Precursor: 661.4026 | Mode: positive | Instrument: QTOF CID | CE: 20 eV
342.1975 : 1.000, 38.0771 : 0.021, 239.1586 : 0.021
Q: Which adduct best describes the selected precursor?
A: [2M+Na]+
Q: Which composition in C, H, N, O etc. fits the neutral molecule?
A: C18H26FN3O
Q: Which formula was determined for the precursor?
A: C36H52F2N6NaO2+
Q: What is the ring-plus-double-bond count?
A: 7
